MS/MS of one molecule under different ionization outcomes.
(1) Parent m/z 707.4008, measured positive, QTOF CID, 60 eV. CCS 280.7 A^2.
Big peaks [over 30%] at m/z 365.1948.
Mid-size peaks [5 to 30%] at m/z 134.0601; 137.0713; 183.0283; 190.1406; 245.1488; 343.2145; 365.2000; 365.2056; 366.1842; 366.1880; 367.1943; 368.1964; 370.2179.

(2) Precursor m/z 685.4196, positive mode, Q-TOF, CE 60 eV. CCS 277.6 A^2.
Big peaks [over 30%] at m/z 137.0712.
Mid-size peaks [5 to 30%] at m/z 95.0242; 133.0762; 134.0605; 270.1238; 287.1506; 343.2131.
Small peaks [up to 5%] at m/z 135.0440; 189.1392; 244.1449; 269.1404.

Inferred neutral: 342.2058 from 707.4008 as [2M+Na]+; 342.2062 from 685.4196 as [2M+H]+
1. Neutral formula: C19H26N4O2
2. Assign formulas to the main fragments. from the [2M+H]+ precursor, 343.2131 C19H27N4O2+; 270.1238 C15H16N3O2+; 137.0712 C7H9N2O+; 134.0605 C8H8NO+; 133.0762 C8H9N2+
3. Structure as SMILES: CCC(C)NC(=O)c1ccc(NC(=O)c2ccn(C(C)C)n2)c(C)c1
